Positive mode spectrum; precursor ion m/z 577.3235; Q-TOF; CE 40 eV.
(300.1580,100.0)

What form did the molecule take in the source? [2M+Na]+. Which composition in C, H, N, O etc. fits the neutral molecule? C16H23NO3. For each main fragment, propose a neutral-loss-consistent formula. 300.1580 C16H23NNaO3+. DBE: 6.
